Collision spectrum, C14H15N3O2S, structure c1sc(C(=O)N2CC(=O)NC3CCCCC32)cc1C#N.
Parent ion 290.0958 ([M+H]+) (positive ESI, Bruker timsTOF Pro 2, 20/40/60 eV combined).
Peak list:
<m_z>135.9856 262.1010 290.0959 81.0702 137.1076 107.9907 98.0968 110.0968 233.0744 79.0546 64.0186 245.0749</m_z>
<y>1.000 0.253 0.214 0.108 0.089 0.076 0.066 0.059 0.057 0.039 0.026 0.020</y>
<annotation>"C6H2NOS+" "C13H16N3OS+" "C14H16N3O2S+" "C6H9+" "C8H13N2+" "C5H2NS+" "C6H12N+" "C7H12N+" "C12H13N2OS+" "C6H7+" "C4H2N+" "C13H13N2OS+"</annotation>
Collision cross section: 173.2
